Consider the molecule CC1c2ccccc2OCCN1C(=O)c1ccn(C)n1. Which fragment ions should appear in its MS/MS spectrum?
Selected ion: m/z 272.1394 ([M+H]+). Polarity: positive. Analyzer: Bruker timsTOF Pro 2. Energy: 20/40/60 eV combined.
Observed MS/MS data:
mass/charge,relative abundance
152.083,100.0
109.040,51.6
108.056,40.5
Collision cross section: 160.1
